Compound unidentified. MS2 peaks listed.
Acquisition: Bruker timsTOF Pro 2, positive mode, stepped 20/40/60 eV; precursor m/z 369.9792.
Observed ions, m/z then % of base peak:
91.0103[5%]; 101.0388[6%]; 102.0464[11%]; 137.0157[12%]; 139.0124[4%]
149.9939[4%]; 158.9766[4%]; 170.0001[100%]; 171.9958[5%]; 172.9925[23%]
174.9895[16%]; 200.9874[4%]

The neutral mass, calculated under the [M+H]+ assumption, is 369.9792 - 1.0073 = 368.9719 Da.
Taking C12H8Cl2F3N3OS from the 127 candidates at 10 ppm (+0.5 ppm error, RDBE 8).
Working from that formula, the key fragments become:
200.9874 C9H7Cl2O+, loss of C3H2F3N3S
172.9925 C8H7Cl2+, loss of C4H2F3N3OS
170.0001 C3H3F3N3S+, loss of C9H6Cl2O
158.9766 C7H5Cl2+, loss of C5H4F3N3OS
137.0157 C8H6Cl+, loss of C4H3ClF3N3OS
101.0388 C8H5+, loss of C4H4Cl2F3N3OS
Product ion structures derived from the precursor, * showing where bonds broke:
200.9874 *C(=O)CCc1cccc(Cl)c1Cl
172.9925 *CCc1cccc(Cl)c1Cl
170.0001 *Nc1nnc(C(F)(F)F)s1
158.9766 *Cc1cccc(Cl)c1Cl
The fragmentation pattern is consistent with O=C(CCc1cccc(Cl)c1Cl)Nc1nnc(C(F)(F)F)s1, formula C12H8Cl2F3N3OS.
